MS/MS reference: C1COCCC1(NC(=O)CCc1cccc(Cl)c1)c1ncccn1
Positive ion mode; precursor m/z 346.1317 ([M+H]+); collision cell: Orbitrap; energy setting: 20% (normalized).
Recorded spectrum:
# intense, 30-100%
163.0867 [C9H11N2O+]
# moderate, 5-30%
133.0761 [C8H9N2+], 180.1133 [C9H14N3O+], 346.1317 [C18H21ClN3O2+]
# faint, 0-5%
184.0527 [C9H11ClNO+]
